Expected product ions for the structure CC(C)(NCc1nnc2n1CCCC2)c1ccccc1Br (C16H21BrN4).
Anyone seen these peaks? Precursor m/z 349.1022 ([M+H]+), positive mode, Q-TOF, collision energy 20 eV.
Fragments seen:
153.114 100 C7H13N4+
136.088 8 C7H10N3+
124.087 6 C6H10N3+
349.102 6 C16H22BrN4+
196.997 3 C9H10Br+
CCS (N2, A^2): 173.1
